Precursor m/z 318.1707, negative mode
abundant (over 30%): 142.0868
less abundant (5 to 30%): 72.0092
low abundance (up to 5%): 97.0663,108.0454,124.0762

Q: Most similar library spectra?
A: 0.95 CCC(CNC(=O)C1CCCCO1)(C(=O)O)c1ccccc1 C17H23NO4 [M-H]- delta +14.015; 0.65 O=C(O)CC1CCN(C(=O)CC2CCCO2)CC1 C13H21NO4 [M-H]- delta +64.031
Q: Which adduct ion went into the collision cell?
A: [M-H]-
Q: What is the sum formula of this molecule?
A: C18H25NO4
Q: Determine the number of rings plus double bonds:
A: 7
Q: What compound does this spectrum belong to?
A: 2-{[(3,5-dimethyloxolan-2-yl)formamido]methyl}-2-phenylbutanoic acid
Q: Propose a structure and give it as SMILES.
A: C1C(C)OC(C(=O)NCC(CC)(C(=O)O)c2ccccc2)C1C
Q: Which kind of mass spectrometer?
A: Bruker timsTOF Pro 2
Q: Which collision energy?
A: stepped 20/40/60 eV
Q: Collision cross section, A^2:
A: 174.1
